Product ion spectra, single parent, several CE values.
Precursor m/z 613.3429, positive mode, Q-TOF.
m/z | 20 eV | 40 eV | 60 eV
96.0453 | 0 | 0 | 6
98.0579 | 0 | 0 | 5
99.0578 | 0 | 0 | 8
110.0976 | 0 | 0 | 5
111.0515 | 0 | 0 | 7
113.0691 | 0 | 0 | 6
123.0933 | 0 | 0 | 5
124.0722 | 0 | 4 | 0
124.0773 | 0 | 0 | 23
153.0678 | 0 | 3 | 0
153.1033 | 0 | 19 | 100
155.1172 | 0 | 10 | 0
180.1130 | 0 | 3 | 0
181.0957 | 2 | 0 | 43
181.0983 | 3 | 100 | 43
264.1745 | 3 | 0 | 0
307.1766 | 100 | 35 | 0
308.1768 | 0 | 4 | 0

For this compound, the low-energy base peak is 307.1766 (C15H23N4O3+) and the high-energy base peak is 153.1033 (C8H13N2O+).
Which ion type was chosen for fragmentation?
[2M+H]+
Q: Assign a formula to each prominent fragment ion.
307.1766 C15H23N4O3+; 181.0983 C9H13N2O2+; 153.1033 C8H13N2O+; 124.0773 C7H10NO+
What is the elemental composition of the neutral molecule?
C15H22N4O3
Top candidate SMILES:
CCc1onc(C)c1NC(=O)N1CCCC2C(=O)N(C)CC21
